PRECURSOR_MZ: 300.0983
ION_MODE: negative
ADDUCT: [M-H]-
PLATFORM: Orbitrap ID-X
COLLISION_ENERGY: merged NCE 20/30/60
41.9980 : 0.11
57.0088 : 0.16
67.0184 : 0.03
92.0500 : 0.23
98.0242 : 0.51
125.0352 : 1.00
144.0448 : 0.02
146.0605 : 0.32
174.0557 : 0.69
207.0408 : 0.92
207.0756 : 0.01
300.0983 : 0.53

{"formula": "C15H15N3O4", "fragments": "207.0408 C9H7N2O4-, 174.0557 C10H8NO2-, 146.0605 C9H8NO-, 125.0352 C5H5N2O2-, 98.0242 C4H4NO2-, 92.0500 C6H6N-, 57.0088 CHN2O-, 41.9980 CNO-", "diagnostic_ions": "41.9980 = cyanate", "smiles": "C(=O)(NNC(=O)CCC(=O)Nc1ccccc1)c1ccco1"}
